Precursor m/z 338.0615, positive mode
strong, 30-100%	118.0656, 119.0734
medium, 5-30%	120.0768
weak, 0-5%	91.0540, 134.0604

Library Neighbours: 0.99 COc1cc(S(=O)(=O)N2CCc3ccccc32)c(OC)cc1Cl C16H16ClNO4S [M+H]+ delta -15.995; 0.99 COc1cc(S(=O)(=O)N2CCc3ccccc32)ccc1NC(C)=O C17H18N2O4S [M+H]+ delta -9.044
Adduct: [M+H]+
Formula: C16H16ClNO3S
Fragments: 119.0734 C8H9N+, 118.0656 C8H8N+, 91.0540 C7H7+
Smiles: CCOc1ccc(Cl)cc1S(=O)(=O)N1CCc2ccccc21
Instrument: Bruker timsTOF Pro 2
Collision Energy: 40 eV
Ccs: 172.0
